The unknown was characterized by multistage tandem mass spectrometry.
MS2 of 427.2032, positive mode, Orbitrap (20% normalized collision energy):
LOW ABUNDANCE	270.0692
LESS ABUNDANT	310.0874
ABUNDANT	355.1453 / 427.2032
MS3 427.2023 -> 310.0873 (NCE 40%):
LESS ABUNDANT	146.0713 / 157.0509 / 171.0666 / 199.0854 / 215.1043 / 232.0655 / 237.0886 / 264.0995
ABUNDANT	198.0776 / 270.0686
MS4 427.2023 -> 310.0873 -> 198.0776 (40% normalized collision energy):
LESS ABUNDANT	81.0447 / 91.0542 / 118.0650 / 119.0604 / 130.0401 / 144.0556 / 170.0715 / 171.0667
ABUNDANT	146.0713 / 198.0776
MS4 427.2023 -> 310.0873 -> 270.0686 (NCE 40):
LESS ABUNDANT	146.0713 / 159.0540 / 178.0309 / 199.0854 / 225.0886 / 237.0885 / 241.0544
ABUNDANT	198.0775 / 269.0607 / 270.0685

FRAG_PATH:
C20H27N8OS+ -(C6H15NO)-> C14H12N7S+ -(C4H4N2S)-> C10H8N5+
C20H27N8OS+ -(C6H15NO)-> C14H12N7S+ -(C2H2N)-> C12H10N6S+
Question: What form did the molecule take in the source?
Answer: [M+H]+
Question: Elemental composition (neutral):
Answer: C20H26N8OS
Question: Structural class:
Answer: Organoheterocyclic compounds > Imidazopyrazines
Question: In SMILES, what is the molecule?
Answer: CCN(Cc1cc(Nc2nc(C)cn3c(-c4cn[nH]c4)cnc23)sn1)C(C)(C)CO
